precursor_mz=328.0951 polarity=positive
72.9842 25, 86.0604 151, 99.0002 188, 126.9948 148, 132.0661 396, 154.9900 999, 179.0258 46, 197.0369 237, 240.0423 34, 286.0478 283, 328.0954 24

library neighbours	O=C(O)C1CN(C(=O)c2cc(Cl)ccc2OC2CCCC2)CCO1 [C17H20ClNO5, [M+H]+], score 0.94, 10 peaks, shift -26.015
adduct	[M+H]+
neutral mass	327.0874
formula	C15H18ClNO5
precursor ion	C15H19ClNO5+
smiles	C1C(C(=O)O)OCCN1C(=O)c1cc(Cl)ccc1OC(C)C
instrument	Bruker timsTOF Pro 2
collision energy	stepped 20/40/60 eV
ccs	170.2
